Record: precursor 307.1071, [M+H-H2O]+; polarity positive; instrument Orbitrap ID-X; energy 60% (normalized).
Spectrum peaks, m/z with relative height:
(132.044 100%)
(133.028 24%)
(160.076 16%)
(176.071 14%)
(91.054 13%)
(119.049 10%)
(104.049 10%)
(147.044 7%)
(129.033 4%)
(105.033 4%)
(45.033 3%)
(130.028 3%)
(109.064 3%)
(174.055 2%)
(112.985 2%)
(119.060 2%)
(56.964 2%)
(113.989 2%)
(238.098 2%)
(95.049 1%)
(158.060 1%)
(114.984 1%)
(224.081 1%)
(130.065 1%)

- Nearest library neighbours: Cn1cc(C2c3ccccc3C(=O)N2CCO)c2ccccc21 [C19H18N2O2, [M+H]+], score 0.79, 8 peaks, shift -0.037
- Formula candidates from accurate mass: C18H16N2O4 (-1.9 ppm), C10H21Cl2F3N4 (+2.6 ppm), C11H13FN8O3 (+2.8 ppm), C17H19F2O2P (+4.1 ppm); 32 CHNOPSFCl formulas within 5 ppm
- Identify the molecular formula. C18H16N2O4
- SMILES: O=C1c2ccccc2C(O)N1CCN1C(=O)c2ccccc2C1O
